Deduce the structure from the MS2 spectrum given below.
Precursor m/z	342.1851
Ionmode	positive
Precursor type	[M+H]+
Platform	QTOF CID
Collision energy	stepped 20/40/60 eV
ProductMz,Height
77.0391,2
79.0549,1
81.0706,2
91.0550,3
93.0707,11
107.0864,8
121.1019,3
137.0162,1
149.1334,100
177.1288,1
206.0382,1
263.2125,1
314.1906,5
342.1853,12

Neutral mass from [M+H]+: 342.1851 - 1.0073 = 341.1778 Da.
Mass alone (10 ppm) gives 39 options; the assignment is C16H27N3O3S, error +1.5 ppm, RDBE 5.
Main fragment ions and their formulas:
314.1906 C15H28N3O2S+, loss of carbon monoxide (CO)
149.1334 C11H17+, loss of C5H11N3O3S
121.1019 C9H13+, loss of C7H15N3O3S
107.0864 C8H11+, loss of C8H17N3O3S
93.0707 C7H9+, loss of C9H19N3O3S
Cleavage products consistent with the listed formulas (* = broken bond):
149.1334 *C12CC3CC(C1)CC(C)(C3)C2
Structure: CC12CC3CC(C1)CC(C(=O)N1CCN(S(N)(=O)=O)CC1)(C3)C2 (C16H27N3O3S).
